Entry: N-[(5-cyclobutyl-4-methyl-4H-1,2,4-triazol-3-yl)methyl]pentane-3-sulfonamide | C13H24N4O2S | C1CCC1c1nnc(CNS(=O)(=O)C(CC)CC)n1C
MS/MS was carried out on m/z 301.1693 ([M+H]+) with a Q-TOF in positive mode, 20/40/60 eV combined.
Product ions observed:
(68.0499, 5)|(110.0719, 82) <C5H8N3+>|(122.0718, 31) <C6H8N3+>|(123.0707, 5)|(138.1032, 21) <C7H12N3+>|
(139.0984, 36) <C6H11N4+>|(150.1032, 27) <C8H12N3+>|(167.0394, 19) <C6H7N4S+>|(167.1299, 71) <C8H15N4+>|(195.0706, 7) <C8H11N4S+>|
(213.0810, 17) <C8H13N4OS+>|(301.1699, 100) <C13H25N4O2S+>
CCS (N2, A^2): 172.4
